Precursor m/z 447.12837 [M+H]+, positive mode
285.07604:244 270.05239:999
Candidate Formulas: C16H20F6N4O2S (-0.1 ppm), C22H22O10 (-0.5 ppm), C20H28Cl2F4S (-3.1 ppm); 153 CHNOPSFCl formulas within 5 ppm
Formula: C22H22O10
Fragments: 285.07604 C16H13O5+; 270.05239 C15H10O5+
Groups: phenol; alcohol; methoxy; glycoside; benzene ring
Smiles: COc1c(OC2OC(CO)C(O)C(O)C2O)cc2oc(-c3ccccc3)cc(=O)c2c1O
Name: Oroxylin 7-O-glucoside
Instrument: Orbitrap ID-X
Collision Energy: NCE 60
